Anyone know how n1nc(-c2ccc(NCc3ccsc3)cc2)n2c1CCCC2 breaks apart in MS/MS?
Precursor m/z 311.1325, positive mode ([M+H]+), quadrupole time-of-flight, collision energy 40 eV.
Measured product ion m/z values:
214.122=100.0;311.133=28.3;187.111=9.5;97.011=5.1;
215.064=3.2;172.076=2.8
